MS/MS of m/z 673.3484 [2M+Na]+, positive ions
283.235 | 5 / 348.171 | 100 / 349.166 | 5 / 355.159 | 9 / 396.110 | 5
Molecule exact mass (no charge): 325.1790
Best-fit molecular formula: C19H23N3O2
Instrument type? Bruker timsTOF Pro 2
Collision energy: 20/40/60 eV combined
Collision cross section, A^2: 260.0
